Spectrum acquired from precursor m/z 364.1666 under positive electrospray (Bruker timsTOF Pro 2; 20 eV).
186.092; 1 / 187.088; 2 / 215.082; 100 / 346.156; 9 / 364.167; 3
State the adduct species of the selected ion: [M+H]+. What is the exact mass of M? 363.1583. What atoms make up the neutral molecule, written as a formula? C21H21N3O3. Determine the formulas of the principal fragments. 346.156 C21H20N3O2+; 215.082 C12H11N2O2+. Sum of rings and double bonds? 13. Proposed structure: O=C(CCCc1nnc(-c2ccccc2)o1)N1CCCc2cccc(O)c21.
